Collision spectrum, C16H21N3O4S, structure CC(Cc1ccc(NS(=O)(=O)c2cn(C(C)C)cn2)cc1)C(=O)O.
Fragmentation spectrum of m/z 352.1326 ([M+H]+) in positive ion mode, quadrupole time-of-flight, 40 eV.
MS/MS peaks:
tall: m/z 106.0661 [C7H8N+]
medium: m/z 236.0498 [C10H10N3O2S+]; 278.0967 [C13H16N3O2S+]
short: m/z 111.0925 [C6H11N2+]; 130.9919 [C3H3N2O2S+]; 172.0879; 173.0389; 179.0949 [C10H13NO2+]
CCS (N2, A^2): 177.7
